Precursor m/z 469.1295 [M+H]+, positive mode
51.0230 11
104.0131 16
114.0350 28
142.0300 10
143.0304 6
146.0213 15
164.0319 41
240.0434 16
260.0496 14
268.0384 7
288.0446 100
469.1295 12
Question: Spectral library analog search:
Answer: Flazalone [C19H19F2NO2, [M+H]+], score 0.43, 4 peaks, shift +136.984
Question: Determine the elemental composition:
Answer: C21H17F5N4O3
Question: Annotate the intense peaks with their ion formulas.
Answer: 240.0434 C12H6F4N+; 164.0319 C6H5F3NO+; 104.0131 C6H2NO+
Question: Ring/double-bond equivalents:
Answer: 13
Question: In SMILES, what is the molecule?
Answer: CN1CCCn2c1cc(OCc1cc(F)c(Oc3ccc(C(F)(F)F)nc3)c(F)c1)nc2=O
Question: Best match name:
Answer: Lp-PLA2-IN-1
Question: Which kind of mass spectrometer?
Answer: Orbitrap ID-X, MSn scans merged into one pseudo-MS2
Question: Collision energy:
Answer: merged NCE 20/30/40/60
